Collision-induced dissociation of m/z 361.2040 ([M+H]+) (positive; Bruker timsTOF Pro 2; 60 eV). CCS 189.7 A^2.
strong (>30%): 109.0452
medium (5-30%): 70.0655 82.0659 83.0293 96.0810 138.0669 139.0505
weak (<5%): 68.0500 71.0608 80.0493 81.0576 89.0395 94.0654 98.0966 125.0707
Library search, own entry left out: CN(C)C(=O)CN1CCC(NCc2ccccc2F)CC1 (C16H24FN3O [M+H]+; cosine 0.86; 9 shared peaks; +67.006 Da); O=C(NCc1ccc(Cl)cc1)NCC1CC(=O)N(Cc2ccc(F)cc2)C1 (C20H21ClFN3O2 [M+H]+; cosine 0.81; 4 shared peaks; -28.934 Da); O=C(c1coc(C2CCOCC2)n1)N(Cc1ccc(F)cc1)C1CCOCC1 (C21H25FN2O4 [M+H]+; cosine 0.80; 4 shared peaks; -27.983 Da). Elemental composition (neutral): C19H25FN4O2. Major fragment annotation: 139.0505 C6H7N2O2+; 109.0452 C7H6F+; 96.0810 C6H10N+; 82.0659 C5H8N+; 70.0655 C4H8N+. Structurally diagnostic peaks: 109.0452 = fluorobenzyl. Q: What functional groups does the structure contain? amide; methoxy; tertiary amine; benzene ring; piperidine; pyrazole; aryl fluoride. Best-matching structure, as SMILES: O=C(NC1CCN(Cc2ccc(F)cc2)CC1)c1c(C)nn(C)c1OC. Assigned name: N-{1-[(4-fluorophenyl)methyl]piperidin-4-yl}-5-methoxy-1,3-dimethyl-1H-pyrazole-4-carboxamide.
